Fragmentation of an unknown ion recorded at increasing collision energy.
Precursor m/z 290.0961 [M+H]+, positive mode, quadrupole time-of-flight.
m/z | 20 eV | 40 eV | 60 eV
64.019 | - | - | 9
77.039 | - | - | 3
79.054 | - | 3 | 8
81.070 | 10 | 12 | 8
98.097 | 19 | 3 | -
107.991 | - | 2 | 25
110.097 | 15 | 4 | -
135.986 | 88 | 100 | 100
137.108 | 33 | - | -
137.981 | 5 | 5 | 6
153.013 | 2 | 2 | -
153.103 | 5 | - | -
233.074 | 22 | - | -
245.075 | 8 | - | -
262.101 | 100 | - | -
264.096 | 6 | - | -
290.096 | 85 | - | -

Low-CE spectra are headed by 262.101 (C13H16N3OS+); high-CE spectra are headed by 135.986 (C6H2NOS+).
Candidate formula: C14H15N3O2S. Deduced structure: N#Cc1csc(C(=O)N2CC(=O)NC3CCCCC32)c1.
